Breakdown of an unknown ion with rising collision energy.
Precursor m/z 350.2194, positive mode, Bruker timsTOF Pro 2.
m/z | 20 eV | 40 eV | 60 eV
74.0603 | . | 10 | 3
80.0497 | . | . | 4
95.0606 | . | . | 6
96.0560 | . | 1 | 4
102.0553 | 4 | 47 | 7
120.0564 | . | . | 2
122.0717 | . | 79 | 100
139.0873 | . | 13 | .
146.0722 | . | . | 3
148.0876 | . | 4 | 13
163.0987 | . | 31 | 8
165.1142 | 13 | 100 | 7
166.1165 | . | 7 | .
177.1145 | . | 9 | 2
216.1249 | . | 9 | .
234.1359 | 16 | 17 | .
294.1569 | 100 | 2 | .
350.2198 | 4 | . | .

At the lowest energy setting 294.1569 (C13H20N5O3+) is the base peak; at the highest, 122.0717 (C6H8N3+) is.
adduct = [M+H]+
fragments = 294.1569 C13H20N5O3+, 234.1359 C11H16N5O+, 165.1142 C8H13N4+, 163.0987 C8H11N4+, 148.0876 C8H10N3+, 139.0873 C7H11N2O+, 122.0717 C6H8N3+, 102.0553 C4H8NO2+
formula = C17H27N5O3
smiles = COC(=O)CN(CC(=O)N1CCN(c2ncccn2)CC1)C(C)(C)C
name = methyl 2-[tert-butyl({2-oxo-2-[4-(pyrimidin-2-yl)piperazin-1-yl]ethyl})amino]acetate
